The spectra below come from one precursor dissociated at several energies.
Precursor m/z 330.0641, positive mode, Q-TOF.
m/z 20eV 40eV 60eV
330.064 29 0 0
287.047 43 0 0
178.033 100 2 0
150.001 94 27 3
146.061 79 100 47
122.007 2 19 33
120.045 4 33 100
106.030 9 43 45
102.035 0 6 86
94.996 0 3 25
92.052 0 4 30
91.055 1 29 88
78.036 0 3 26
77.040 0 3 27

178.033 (C9H8NOS+) dominates at low energy and 120.045 (C7H6NO+) at high energy.
- Selected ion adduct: [M+H]+
- Peak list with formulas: 178.033 C9H8NOS+, 146.061 C9H8NO+, 120.045 C7H6NO+
- Formula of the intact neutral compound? C12H10F3N5OS
- What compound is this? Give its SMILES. N#Cc1ccccc1OCCSc1nnnn1CC(F)(F)F
